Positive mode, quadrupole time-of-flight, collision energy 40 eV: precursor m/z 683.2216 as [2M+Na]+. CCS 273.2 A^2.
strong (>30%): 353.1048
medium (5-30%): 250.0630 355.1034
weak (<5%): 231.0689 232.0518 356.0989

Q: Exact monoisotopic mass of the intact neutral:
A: 330.1150
Q: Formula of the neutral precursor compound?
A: C16H18N4O2S
Q: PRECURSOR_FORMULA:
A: C32H36N8NaO4S2+
Q: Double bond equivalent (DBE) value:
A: 10
Q: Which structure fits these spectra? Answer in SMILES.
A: O=C(CSc1nnc(C2CCCC2)[nH]1)NC(=O)c1ccccc1
